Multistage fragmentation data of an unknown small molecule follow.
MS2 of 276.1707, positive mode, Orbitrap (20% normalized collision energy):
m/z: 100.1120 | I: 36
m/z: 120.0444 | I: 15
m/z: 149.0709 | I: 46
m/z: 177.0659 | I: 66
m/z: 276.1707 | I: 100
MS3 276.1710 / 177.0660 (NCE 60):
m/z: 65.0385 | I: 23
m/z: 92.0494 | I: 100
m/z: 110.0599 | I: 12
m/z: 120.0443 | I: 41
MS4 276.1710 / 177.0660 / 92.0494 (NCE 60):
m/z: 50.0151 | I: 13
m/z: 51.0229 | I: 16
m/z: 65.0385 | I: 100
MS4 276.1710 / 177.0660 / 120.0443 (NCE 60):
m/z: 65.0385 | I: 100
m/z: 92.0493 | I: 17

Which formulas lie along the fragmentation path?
C15H22N3O2+, minus C6H13N gives C9H9N2O2+, minus C3H3NO2 gives C6H6N+
C15H22N3O2+, minus C6H13N gives C9H9N2O2+, minus C2H3NO gives C7H6NO+
1. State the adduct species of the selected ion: [M+H]+
2. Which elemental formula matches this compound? C15H21N3O2
3. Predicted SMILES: Cc1ncccc1C(=O)NCC(=O)NC1CCCCC1
